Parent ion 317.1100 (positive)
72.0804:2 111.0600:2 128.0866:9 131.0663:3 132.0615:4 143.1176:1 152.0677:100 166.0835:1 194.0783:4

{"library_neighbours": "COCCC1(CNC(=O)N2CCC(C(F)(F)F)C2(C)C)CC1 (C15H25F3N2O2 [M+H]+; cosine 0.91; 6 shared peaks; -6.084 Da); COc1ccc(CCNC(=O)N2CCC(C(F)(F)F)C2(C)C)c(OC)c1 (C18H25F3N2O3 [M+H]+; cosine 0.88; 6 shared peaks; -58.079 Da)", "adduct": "[M+H]+", "formula": "C14H15F3N2O3", "smiles": "CC1(C)C(C(F)(F)F)CCN1C(=O)c1ccnc(C(=O)O)c1", "instrument": "Orbitrap ID-X", "collision_energy": "60% (normalized)"}
